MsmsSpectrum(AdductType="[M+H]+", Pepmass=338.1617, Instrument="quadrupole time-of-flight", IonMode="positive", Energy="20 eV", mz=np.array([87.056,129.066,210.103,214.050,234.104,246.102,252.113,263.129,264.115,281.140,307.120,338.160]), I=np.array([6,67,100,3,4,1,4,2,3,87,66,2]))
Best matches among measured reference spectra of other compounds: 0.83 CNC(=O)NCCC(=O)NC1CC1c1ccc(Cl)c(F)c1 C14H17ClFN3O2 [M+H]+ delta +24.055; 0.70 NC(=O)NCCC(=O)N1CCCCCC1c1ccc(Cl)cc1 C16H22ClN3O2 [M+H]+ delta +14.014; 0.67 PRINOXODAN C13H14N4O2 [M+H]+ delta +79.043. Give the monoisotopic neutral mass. 337.1539. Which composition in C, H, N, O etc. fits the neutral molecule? C18H19N5O2. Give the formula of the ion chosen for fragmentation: C18H20N5O2+. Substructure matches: amide; urea; benzene ring; pyrazole. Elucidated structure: CNC(=O)NCCC(=O)Nc1ccc(-n2ncc3ccccc32)cc1.
